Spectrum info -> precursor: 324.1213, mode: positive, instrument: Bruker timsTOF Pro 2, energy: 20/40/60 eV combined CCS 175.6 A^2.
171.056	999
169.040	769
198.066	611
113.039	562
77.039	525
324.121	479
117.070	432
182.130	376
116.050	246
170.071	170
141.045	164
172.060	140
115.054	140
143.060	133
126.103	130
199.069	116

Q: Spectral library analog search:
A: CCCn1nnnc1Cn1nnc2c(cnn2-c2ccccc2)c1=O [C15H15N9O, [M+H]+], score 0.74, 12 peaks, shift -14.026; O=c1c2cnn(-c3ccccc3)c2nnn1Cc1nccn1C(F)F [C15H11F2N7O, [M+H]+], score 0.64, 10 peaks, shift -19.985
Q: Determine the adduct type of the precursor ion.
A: [M+H]+
Q: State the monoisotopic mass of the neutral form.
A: 323.1131
Q: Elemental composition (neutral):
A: C15H13N7O2
Q: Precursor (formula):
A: C15H14N7O2+
Q: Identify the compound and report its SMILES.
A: CCc1noc(Cn2nnc3c(cnn3-c3ccccc3)c2=O)n1
Q: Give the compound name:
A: 3-[(3-ethyl-1,2,4-oxadiazol-5-yl)methyl]-7-phenyl-3H,4H,7H-pyrazolo[3,4-d][1,2,3]triazin-4-one
